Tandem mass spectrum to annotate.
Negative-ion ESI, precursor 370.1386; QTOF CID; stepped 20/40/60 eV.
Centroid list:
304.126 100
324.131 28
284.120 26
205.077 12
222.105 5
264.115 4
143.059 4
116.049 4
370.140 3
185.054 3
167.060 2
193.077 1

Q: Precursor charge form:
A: [M+HCOO]-
Q: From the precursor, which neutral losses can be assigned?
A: CH2O2 (formic acid from the adduct) to 324.131
Q: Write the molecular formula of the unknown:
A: C16H18F3N3O
Q: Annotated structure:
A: CC(=O)NC1CCC(C(F)(F)F)N(Cc2cccc(C#N)c2)C1
